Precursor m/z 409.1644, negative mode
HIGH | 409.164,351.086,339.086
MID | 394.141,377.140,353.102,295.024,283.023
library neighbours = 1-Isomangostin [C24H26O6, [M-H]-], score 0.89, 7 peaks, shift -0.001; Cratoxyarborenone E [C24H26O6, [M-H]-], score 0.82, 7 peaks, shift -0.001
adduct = [M-H]-
formula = C24H26O6
class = Organoheterocyclic compounds / Benzopyrans
smiles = COc1c(O)cc2oc3cc4c(c(O)c3c(=O)c2c1CC=C(C)C)CCC(C)(C)O4
name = 3-isomangostin
main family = Clusiaceae
instrument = Orbitrap ID-X
collision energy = stepped or merged NCE 20/45/60
